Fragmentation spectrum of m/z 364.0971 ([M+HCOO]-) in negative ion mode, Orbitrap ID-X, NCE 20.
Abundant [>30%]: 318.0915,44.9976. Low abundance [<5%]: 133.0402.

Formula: C15H17N3O3S
Precursor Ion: C16H18N3O5S-
Groups: amide; sulfonamide; benzene ring; pyridine
Smiles: CN(C)S(=O)(=O)c1ccc(C(=O)NCc2ccccn2)cc1
